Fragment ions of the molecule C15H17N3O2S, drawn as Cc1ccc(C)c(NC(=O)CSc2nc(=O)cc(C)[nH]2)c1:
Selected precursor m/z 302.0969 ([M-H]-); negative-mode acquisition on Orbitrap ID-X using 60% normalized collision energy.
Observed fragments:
- High: 145.077
- Mid: 57.975	109.041	141.013	155.029	228.115	41.998
- Low: 107.025
